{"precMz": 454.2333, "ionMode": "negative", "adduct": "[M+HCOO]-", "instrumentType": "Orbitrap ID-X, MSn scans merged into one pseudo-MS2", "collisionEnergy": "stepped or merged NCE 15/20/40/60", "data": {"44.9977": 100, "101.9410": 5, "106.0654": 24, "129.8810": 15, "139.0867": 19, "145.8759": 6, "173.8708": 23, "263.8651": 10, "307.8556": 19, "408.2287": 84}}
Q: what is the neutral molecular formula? C24H31N3O3. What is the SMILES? C1(C(=O)NCCc2ccc(OC)cc2)CCN(CC(=O)Nc2ccc(C)cc2)CC1.
